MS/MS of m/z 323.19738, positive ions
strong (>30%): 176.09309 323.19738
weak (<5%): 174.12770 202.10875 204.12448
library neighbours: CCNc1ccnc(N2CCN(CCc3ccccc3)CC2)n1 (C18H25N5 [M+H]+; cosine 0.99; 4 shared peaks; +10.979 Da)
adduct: [M+H]+
neutral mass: 322.1906
candidate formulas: C10H26N8O2S (+0.5 ppm), C18H22N6 (-1.5 ppm), C15H31O5P (-2.5 ppm), C15H28F2N2OS (+3.3 ppm); 11 CHNOPSFCl formulas within 5 ppm
formula: C18H22N6
fragments: 176.09309 C8H10N5+, 174.12770 C12H16N+
groups: tertiary amine; benzene ring; piperazine; imidazole; pyrimidine
smiles: Cn1cnc2c(N3CCN(CCc4ccccc4)CC3)ncnc21
instrument: Orbitrap ID-X
collision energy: NCE 20%
